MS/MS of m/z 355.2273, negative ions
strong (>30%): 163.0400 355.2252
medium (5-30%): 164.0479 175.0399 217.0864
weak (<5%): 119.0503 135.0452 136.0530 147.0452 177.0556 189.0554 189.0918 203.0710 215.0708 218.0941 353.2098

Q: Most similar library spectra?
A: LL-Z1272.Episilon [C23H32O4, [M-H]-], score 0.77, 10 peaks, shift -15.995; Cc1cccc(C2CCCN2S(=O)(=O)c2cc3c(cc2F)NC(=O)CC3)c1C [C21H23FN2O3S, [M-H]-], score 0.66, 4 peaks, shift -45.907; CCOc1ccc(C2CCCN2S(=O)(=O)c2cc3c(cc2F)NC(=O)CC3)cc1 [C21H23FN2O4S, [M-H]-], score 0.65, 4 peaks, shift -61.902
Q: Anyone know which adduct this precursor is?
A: [M-H]-
Q: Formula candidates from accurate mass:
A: C23H32O3 (-1.6 ppm), C14H34FN4O3P (-1.9 ppm), C15H34ClFN4O2 (-2.4 ppm); 12 CHNOPSFCl formulas within 5 ppm
Q: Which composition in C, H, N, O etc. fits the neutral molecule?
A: C23H32O3
Q: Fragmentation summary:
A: 217.0864 C13H13O3-; 203.0710 C12H11O3-; 164.0479 C9H8O3-; 163.0400 C9H7O3-; 135.0452 C8H7O2-
Q: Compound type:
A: Lipids and lipid-like molecules > Prenol lipids > Sesquiterpenoids
Q: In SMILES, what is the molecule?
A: C(CC=C(C)CCC=C(C)C)C(C)=CCc1c(O)cc(C)c(C=O)c1O
Q: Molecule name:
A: Ilicicolin B
Q: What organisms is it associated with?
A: Neonectria coccinea, Nectria selenosporii, Albatrellus ovinus
Q: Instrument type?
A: Orbitrap ID-X
Q: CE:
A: stepped or merged NCE 20/45/60
